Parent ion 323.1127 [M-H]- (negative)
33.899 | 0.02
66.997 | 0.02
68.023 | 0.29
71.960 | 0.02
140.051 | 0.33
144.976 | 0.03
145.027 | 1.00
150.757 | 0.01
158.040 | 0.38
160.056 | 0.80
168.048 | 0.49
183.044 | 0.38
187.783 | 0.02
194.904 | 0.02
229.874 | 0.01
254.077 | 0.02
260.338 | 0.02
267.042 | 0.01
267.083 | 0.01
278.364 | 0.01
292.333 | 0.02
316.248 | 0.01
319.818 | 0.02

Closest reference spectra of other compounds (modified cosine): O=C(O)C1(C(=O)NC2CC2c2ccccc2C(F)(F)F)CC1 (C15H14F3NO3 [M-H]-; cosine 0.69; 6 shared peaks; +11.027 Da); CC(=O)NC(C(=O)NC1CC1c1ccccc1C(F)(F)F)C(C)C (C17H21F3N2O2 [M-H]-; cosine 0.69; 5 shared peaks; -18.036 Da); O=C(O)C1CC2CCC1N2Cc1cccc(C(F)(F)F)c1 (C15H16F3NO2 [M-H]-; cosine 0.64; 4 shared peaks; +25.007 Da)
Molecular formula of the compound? C15H15F3N4O
What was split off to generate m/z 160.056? C5H7F2N3O
Structure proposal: CC(C(=O)NC1CC1c1ccccc1C(F)(F)F)n1cncn1
MS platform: Bruker timsTOF Pro 2
Collision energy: 40 eV
Collision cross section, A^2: 196.2
